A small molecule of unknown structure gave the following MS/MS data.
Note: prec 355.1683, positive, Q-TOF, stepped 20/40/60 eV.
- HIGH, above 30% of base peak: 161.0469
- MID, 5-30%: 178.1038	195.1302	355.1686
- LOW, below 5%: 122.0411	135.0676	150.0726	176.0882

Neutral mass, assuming [M+H]+: 355.1683 - 1.0073 = 354.1610 Da.
10 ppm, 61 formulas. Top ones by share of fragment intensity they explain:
C15H20F2N6O2 -1.6 ppm, 100%
C18H19FN6O +1.7 ppm, 100%
C16H24FN4O2P -3.0 ppm, 100%
Equally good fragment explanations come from C18H19FN6O and C15H20F2N6O2. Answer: C18H19FN6O, with +1.7 ppm error and RDBE 12.
Sub-formulas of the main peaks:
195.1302 C11H16FN2+, loss of C7H4N4O
178.1038 C11H13FN+, loss of C7H7N5O
161.0469 C7H5N4O+, loss of C11H15FN2
150.0726 C9H9FN+, loss of C9H11N5O
Interpreted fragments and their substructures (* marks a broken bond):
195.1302 *NC1CCCN(c2cccc(F)c2)C1
178.1038 *C1CCCN(c2cccc(F)c2)C1
161.0469 *C(=O)Nc1nc2ccccn2n1
The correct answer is 1-[1-(3-fluorophenyl)piperidin-3-yl]-3-{[1,2,4]triazolo[1,5-a]pyridin-2-yl}urea, C18H19FN6O, SMILES O=C(Nc1nc2ccccn2n1)NC1CCCN(c2cccc(F)c2)C1.
